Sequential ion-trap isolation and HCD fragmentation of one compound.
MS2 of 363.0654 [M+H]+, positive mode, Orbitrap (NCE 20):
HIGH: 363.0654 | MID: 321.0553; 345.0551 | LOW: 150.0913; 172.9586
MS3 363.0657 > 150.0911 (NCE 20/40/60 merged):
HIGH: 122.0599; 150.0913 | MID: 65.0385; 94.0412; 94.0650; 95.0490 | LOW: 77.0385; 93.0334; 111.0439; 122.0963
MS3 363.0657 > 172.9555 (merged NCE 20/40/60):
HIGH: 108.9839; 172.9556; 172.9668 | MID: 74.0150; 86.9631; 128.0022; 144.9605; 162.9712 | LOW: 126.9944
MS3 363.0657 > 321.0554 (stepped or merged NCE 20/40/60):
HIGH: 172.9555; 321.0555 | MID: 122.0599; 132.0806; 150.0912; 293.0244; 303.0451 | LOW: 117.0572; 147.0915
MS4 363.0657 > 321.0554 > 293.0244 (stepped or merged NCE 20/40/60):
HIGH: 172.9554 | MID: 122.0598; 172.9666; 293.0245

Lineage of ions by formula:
C18H17Cl2N2O2+ -(C11H14N2O)-> C7H3Cl2O+
C18H17Cl2N2O2+ -(C2H2O)-> C16H15Cl2N2O+ -(C2H4)-> C14H11Cl2N2O+
1. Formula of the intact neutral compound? C18H16Cl2N2O2
2. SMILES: C1CCc2ccc(NC(=O)c3ccc(Cl)cc3Cl)cc2N1C(C)=O
